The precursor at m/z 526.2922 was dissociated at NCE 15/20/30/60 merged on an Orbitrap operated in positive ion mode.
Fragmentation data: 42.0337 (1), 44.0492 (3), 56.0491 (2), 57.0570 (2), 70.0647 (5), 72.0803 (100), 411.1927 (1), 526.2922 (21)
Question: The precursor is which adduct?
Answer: [M+H]+
Question: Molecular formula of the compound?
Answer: C30H35N7O2
Question: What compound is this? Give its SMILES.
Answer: C=CC(=O)Nc1cc(Nc2nccc(-c3cn(C4CC4)c4ccccc34)n2)c(OC)cc1N(C)CCN(C)C
Question: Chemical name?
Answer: Almonertinib
